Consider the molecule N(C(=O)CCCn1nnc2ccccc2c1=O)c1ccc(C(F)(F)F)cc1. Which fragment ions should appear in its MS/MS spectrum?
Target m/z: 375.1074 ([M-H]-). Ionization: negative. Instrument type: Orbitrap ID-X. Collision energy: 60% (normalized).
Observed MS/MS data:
>30%: 90.034 [C6H4N-]	118.029	146.035
5-30%: 41.998 [CNO-]
<5%: 44.998	160.037 [C7H5F3N-]
